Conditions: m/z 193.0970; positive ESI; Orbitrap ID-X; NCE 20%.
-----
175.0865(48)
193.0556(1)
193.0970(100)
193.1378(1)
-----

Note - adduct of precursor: [M+H]+. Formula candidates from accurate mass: C10H12N2O2 (-0.8 ppm), C5H13ClN6 (+3.7 ppm). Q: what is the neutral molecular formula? C10H12N2O2. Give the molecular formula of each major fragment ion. 175.0865 C10H11N2O+. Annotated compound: 2-amino-5,6,7,8-tetrahydroquinoline-3-carboxylic acid. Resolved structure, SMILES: Nc1nc2c(cc1C(=O)O)CCCC2.
